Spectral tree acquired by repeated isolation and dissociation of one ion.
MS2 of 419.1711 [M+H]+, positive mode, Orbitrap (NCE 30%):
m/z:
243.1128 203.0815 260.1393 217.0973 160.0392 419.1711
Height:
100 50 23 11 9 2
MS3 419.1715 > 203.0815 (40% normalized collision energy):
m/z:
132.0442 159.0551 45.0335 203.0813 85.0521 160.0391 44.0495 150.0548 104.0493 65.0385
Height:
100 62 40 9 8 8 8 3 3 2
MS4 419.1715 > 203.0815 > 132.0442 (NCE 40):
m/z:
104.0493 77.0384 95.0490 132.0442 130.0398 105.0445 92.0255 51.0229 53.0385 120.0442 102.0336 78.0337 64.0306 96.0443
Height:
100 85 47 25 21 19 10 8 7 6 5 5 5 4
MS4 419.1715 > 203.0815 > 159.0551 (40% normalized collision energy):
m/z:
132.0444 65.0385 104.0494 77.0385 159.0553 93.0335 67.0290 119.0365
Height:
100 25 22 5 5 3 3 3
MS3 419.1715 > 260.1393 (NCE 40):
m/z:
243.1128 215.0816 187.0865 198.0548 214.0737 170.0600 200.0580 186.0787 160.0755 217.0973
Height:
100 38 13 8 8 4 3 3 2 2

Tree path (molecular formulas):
C23H23N4O4+ -(C12H12N2O2)-> C11H11N2O2+ -(C3H5NO)-> C8H6NO+
C23H23N4O4+ -(C12H12N2O2)-> C11H11N2O2+ -(C2H4O)-> C9H7N2O+
C23H23N4O4+ -(C9H5NO2)-> C14H18N3O2+
So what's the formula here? C23H22N4O4. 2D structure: CCOc1ccc(-c2ccc(=O)n(CCNC(=O)Cc3noc4ccccc34)n2)cc1.
